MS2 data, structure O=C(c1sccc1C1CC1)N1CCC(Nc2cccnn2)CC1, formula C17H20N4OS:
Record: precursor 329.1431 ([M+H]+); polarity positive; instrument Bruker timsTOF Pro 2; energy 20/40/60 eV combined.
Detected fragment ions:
77.0397:6 79.0556:11 123.0275:100[C7H7S+] 151.0221:70[C8H7OS+] 205.1093:12[C10H13N4O+] 329.1439:53[C17H21N4OS+]
CCS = 174.6
